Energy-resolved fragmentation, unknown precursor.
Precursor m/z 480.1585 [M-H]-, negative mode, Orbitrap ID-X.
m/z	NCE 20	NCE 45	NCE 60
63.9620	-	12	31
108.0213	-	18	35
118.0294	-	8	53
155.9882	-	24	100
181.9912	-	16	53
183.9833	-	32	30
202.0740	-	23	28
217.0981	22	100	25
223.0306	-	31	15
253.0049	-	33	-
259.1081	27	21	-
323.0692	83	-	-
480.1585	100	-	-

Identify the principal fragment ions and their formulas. 323.0692 C14H15N2O5S-, 259.1081 C14H15N2O3-, 217.0981 C12H13N2O2-, 181.9912 C7H4NO3S-, 63.9620 O2S-. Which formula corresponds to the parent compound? C25H27N3O5S. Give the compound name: N-(3-ETHYL-4-{4-METHOXY-3-[(4-PHENYL-1,2,3,6-TETRAHYDROPYRIDIN-1-YL)SULFONYL]PHENYL}-1,2-OXAZOL-5-YL)ACETAMIDE. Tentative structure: o1nc(CC)c(-c2ccc(OC)c(S(=O)(=O)N3CC=C(c4ccccc4)CC3)c2)c1NC(C)=O.
